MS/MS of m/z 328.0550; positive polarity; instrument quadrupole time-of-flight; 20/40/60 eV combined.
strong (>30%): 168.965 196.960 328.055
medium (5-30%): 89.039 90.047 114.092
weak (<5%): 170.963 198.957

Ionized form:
[M+H]+
Neutral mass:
327.0470
Calculated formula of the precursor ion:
C14H19BrNO3+
Base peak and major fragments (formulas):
196.960 C8H6BrO+; 168.965 C7H6Br+; 90.047 C7H6+
Calculated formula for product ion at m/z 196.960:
C8H6BrO+
What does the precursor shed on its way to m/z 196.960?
C6H13NO2
Top-ranked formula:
C14H18BrNO3
How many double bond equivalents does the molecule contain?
6
Q: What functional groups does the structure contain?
amide; alcohol; methoxy; benzene ring; pyrrolidine; aryl bromide
Compound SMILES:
COC1CC(CO)N(C(=O)c2cccc(Br)c2C)C1
